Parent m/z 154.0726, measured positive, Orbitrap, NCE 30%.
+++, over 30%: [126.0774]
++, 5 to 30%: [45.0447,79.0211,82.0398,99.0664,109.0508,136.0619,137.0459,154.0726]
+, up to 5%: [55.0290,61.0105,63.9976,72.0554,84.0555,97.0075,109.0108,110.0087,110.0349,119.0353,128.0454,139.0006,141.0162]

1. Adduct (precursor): [M+H]+
2. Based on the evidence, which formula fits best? C5H7N5O
3. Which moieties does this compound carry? aniline nitrogen; pyrimidine
4. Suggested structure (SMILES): Nc1ncnc(N)c1NC=O
